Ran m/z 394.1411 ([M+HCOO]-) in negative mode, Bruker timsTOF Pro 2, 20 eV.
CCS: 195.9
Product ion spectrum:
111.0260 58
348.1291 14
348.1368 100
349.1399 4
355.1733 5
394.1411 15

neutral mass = 349.1438
precursor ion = C18H21FN3O6-
fragments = 348.1368 C17H19FN3O4-; 111.0260 C6H4FO-
neutral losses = CH2O2 (formic acid from the adduct) to 348.1368
formula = C17H20FN3O4
rdbe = 9
groups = amide; alcohol; benzene ring; pyrrolidine; aryl fluoride
smiles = Cc1noc(C2CC(O)CN2C(=O)CCCOc2ccc(F)cc2)n1
